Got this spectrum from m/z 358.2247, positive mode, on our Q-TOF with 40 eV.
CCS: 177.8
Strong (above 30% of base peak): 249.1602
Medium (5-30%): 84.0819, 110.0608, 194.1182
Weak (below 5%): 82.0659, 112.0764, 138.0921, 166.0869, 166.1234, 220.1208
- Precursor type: [M+H]+
- Molecular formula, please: C19H27N5O2
- Translate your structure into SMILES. CCc1noc(CC)c1CC(=O)N1CCCC1Cn1cc(C2CC2)nn1
